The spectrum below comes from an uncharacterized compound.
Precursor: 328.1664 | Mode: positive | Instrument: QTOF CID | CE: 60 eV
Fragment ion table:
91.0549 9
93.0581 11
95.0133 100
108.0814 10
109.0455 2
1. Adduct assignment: [M+H]+
2. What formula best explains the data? C18H21N3O3
3. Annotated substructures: amide, urea, benzene ring, piperidine, furan
4. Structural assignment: Cc1cccc(NC(=O)NC2CCN(C(=O)c3ccco3)CC2)c1
